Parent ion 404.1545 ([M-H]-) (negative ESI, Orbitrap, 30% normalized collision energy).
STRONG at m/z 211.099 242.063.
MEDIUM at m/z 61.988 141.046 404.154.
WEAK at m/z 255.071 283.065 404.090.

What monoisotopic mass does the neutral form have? 405.1623. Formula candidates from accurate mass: C22H23N5OS (-1.4 ppm), C22H29ClNO2P (-1.6 ppm), C23H29Cl2NO (-2.1 ppm), C13H31N3O7S2 (+3.5 ppm), C16H28ClN5O3S (+4.0 ppm); 60 CHNOPSFCl formulas within 5 ppm. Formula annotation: C22H23N5OS. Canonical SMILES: CCn1c(SCC(=O)NCCc2ccccc2)nnc1-c1c[nH]c2ccccc12.
